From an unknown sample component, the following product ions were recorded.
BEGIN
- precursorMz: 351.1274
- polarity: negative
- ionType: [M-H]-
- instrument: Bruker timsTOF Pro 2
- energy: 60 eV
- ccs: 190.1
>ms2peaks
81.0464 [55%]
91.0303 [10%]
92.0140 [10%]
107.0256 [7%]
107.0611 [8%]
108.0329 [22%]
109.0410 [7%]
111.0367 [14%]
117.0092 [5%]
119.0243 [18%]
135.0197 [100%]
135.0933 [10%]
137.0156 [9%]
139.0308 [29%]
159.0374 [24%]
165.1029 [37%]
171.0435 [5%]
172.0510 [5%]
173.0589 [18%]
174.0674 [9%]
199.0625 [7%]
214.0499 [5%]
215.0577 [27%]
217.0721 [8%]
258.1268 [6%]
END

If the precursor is [M-H]-, then M = 351.1274 + 1.0073 = 352.1347 Da.
78 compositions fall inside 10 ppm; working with C16H18F2N4O3 (-0.1 ppm; RDBE 9).
Taking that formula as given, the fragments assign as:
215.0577 C10H7N4O2-, loss of C6H10F2O
165.1029 C9H13N2O-, loss of C7H4F2N2O2
159.0374 C6H5F2N2O-, loss of C10H12N2O2
139.0308 C6H4FN2O-, loss of C10H13FN2O2
135.0197 C6H3N2O2-, loss of C10H14F2N2O
These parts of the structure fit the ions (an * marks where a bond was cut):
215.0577 *Oc1ccc(NC(=O)c2cn(*)nc2C)cn1
165.1029 *c1cn(C2CCOCC2)nc1C
159.0374 *Nc1ccc(OC(F)F)nc1
135.0197 *Oc1ccc(NC(*)=O)cn1
Formula C16H18F2N4O3 - structure Cc1nn(C2CCOCC2)cc1C(=O)Nc1ccc(OC(F)F)nc1.
